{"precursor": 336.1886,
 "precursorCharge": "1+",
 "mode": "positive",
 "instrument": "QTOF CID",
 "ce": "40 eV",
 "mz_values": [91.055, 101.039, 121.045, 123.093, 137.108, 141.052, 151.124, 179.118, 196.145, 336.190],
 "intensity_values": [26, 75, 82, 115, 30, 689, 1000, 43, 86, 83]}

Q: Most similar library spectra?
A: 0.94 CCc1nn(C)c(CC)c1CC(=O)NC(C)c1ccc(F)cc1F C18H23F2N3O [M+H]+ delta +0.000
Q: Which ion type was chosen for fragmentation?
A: [M+H]+
Q: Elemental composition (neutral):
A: C18H23F2N3O
Q: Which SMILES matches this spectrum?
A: CCc1nn(C)c(CC)c1CC(=O)NC(C)c1cccc(F)c1F
